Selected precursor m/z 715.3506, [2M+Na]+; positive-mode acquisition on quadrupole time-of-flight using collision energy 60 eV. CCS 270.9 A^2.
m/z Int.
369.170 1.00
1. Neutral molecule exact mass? 346.1805
2. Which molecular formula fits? C18H23FN4O2
3. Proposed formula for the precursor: C36H46F2N8NaO4+
4. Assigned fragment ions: 369.170 C18H23FN4NaO2+
